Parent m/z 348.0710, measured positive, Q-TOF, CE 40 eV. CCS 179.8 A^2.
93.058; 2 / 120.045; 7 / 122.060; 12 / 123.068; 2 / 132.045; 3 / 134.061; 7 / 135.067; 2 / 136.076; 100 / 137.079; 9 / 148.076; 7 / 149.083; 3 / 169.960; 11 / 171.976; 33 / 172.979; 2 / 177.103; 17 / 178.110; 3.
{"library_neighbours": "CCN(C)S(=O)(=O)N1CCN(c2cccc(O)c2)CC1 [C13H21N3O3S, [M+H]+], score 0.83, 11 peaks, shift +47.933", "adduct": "[M+H]+", "neutral_mass": "347.0633", "formula": "C16H18BrN3O", "smiles": "Oc1ccccc1N1CCN(Cc2cncc(Br)c2)CC1"}
